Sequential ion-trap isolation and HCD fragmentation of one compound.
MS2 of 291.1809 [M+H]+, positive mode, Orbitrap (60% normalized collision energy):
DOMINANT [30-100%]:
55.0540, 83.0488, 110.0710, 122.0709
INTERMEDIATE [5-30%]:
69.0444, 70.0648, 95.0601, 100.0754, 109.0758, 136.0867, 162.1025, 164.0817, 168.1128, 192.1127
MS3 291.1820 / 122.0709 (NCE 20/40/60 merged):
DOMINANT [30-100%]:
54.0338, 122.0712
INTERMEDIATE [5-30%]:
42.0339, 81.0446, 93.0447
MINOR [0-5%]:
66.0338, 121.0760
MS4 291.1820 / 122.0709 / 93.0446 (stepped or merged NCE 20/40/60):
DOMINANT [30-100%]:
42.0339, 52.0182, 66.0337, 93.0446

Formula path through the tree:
C15H23N4O2+, minus C9H15NO2 gives C6H8N3+, minus CH3N gives C5H5N2+
Give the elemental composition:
C15H22N4O2
Write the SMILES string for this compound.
Cc1nccc(NC2COCCC2NC(=O)C2CC2C)n1
